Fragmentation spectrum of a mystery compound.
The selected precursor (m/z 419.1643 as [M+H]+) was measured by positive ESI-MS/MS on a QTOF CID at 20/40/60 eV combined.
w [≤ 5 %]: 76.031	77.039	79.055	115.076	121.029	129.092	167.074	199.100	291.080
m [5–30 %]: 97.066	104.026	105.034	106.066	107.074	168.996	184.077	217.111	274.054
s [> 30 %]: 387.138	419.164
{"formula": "C21H26N2O5S", "smiles": "COCC(NC(=O)c1cccc(S(=O)(=O)N(C)c2ccccc2)c1)C1CCCO1"}
